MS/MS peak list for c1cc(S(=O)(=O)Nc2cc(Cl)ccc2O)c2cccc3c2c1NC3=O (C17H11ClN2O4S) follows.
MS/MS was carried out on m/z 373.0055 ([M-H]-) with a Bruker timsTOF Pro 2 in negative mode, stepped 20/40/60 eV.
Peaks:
168.046=1.00 184.040=0.05 232.008=0.94 373.006=0.17
CCS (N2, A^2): 178.7
